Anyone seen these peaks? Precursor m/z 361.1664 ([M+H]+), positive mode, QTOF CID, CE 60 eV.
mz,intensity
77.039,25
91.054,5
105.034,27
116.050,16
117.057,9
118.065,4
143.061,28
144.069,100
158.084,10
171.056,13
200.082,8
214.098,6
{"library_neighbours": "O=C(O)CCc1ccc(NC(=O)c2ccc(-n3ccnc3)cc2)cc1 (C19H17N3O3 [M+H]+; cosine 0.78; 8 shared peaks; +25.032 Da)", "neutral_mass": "360.1586", "formula": "C21H20N4O2", "precursor_ion": "C21H21N4O2+", "fragments": "144.069 C9H8N2+, 143.061 C9H7N2+, 116.050 C8H6N+, 105.034 C7H5O+, 77.039 C6H5+", "diagnostic_ions": "105.034 = benzoyl, 77.039 = phenyl", "smiles": "O=C(c1ccccc1)N1CCN(C(=O)c2ccc(-n3ccnc3)cc2)CC1"}
